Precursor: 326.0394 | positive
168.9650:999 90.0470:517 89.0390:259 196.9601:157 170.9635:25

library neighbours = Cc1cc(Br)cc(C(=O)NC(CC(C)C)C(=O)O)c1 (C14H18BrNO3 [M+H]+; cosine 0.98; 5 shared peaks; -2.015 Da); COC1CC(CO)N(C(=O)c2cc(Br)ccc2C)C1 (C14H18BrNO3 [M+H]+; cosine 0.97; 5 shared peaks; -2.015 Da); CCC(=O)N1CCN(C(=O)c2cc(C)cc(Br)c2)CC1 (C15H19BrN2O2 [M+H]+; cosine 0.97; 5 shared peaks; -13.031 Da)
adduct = [M+H]+
neutral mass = 325.0314
formula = C14H16BrNO3
smiles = Cc1c(Br)cccc1C(=O)N1CCCC(C(=O)O)C1
instrument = Bruker timsTOF Pro 2
collision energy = 60 eV
ccs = 161.5
